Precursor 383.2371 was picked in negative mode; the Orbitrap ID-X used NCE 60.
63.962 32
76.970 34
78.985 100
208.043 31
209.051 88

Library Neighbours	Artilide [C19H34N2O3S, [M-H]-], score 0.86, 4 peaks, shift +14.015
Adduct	[M-H]-
Candidate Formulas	C20H36N2O3S (-0.7 ppm), C28H32O (-2.4 ppm), C22H37ClO3 (+3.3 ppm); 21 CHNOPSFCl formulas within 5 ppm
Formula	C20H36N2O3S
Fragments	209.051 C10H11NO2S-; 78.985 CH3O2S-; 76.970 CHO2S-
Class	Benzenoids > Benzene and substituted derivatives > Phenylbutylamines
Groups	alcohol, tertiary amine, aniline nitrogen, sulfonamide, benzene ring
Name	Ibutilide
Smiles	CCCCCCCN(CC)CCCC(O)c1ccc(NS(C)(=O)=O)cc1
